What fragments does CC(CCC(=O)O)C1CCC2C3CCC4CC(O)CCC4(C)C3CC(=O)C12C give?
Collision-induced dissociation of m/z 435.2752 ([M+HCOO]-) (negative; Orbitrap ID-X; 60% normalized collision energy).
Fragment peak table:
high [>30%]: [44.9977 389.2682]
mid [5-30%]: [343.2625]
low [<5%]: [247.1691 325.2520 345.2782 371.2578]
